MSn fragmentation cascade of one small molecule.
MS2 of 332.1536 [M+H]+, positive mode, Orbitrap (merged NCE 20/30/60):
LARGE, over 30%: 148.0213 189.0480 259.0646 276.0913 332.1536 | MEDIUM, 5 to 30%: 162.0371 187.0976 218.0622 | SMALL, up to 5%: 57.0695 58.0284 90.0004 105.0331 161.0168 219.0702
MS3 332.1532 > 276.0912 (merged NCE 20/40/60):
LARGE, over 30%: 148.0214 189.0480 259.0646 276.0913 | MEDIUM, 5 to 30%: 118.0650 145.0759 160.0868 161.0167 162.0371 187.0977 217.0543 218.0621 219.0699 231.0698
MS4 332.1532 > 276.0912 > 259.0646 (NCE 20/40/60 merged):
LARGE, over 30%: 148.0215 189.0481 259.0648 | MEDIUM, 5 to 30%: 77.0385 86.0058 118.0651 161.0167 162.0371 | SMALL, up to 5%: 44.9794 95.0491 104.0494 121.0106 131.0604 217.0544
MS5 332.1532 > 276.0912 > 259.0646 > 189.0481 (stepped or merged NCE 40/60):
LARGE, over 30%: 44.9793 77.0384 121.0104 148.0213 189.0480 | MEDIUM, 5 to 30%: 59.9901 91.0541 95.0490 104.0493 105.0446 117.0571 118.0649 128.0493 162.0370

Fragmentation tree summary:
C16H22N5OS+ -(C4H8)-> C12H14N5OS+ -(H3N)-> C12H11N4OS+
Which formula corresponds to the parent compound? C16H21N5OS. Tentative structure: CC(C)(C)NC(=O)CSc1nnc2n1CCN2c1ccccc1.
